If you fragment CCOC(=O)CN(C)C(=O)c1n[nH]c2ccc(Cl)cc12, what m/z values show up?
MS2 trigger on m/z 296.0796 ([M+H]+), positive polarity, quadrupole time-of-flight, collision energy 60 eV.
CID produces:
> 30 %: 123.996 179.002. 5–30 %: 115.030 116.038 123.000 151.007.
